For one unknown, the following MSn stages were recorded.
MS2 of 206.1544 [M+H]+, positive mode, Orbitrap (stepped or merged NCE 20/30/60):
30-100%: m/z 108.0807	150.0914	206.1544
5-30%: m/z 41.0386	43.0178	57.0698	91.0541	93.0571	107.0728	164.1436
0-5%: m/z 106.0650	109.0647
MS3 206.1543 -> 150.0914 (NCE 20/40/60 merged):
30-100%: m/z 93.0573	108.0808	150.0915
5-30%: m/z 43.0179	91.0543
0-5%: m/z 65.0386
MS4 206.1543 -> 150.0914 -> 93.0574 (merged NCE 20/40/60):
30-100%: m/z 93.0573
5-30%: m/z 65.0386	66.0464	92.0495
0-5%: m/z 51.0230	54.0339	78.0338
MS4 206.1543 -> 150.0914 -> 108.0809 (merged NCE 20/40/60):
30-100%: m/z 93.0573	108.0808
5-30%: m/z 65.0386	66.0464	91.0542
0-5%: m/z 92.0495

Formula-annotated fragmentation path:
C13H20NO+ -(C4H8)-> C9H12NO+ -(C2H2O)-> C7H10N+
formula	C13H19NO
class	Benzene and substituted derivatives / Anilides
smiles	CCCCc1ccc(NC(C)=O)c(C)c1
